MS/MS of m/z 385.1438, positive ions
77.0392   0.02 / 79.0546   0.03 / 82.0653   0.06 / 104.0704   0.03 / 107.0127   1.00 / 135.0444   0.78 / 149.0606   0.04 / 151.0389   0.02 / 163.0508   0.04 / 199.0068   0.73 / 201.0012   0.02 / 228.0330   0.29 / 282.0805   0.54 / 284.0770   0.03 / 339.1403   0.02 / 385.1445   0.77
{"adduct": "[M+H]+", "candidate_formulas": "C14H22F6O5 (-1.6 ppm), C17H24N2O6S (+2.6 ppm), C23H17FN4O (-5.5 ppm), C17H21FN2O7 (+8.4 ppm); 126 CHNOPSFCl formulas within 10 ppm", "formula": "C17H24N2O6S", "rdbe": "7", "smiles": "CCN(CC(=O)O)C1CCN(S(=O)(=O)c2cccc3c2OCCO3)CC1", "instrument": "Bruker timsTOF Pro 2", "collision_energy": "stepped 20/40/60 eV", "ccs": "185.0"}
